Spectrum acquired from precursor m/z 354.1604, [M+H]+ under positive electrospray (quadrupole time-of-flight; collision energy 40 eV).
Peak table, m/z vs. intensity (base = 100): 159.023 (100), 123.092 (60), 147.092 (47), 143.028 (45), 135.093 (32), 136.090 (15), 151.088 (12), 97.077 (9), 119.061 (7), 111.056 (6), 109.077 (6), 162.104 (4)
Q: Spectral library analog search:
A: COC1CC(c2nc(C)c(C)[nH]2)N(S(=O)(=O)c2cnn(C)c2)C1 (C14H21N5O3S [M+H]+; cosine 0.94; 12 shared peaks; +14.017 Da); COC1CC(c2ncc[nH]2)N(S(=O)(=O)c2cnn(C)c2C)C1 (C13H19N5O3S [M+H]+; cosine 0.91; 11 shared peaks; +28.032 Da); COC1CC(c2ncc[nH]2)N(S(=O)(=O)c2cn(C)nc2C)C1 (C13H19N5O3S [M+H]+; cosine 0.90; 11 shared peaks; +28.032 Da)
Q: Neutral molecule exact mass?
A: 353.1522
Q: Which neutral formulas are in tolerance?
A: C15H23N5O3S (+2.7 ppm), C12H22ClF2N7O (-3.2 ppm), C16H16FN9 (+5.2 ppm), C10H23F4N5O2S (+6.4 ppm); 52 CHNOPSFCl formulas within 10 ppm
Q: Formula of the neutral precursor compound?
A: C15H23N5O3S
Q: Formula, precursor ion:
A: C15H24N5O3S+
Q: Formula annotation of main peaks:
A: 147.092 C9H11N2+, 143.028 C5H7N2OS+, 123.092 C7H11N2+
Q: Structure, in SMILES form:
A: COC1CC(c2nc(C)c(C)[nH]2)N(S(=O)(=O)c2cnn(C)c2C)C1
Q: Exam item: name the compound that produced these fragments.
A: 2-[(2S,4R)-1-[(1,5-dimethyl-1H-pyrazol-4-yl)sulfonyl]-4-methoxypyrrolidin-2-yl]-4,5-dimethyl-1H-imidazole
